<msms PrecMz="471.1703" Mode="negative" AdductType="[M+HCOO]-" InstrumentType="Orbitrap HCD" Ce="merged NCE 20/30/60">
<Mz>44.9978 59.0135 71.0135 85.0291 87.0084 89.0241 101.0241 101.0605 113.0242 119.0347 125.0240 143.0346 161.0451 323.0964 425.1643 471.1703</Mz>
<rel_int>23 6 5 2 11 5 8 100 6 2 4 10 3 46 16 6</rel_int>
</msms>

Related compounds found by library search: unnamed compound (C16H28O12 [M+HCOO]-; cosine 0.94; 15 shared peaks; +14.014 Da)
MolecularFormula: C17H30O12
Label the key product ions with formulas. 323.0964 C12H19O10-; 101.0605 C5H9O2-; 44.9978 CHO2-
Functional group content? ester, alcohol, glycoside
Structure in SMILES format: CCC(C)C(=O)OC1C(OC2OC(CO)C(O)C(O)C2O)OC(CO)C(O)C1O
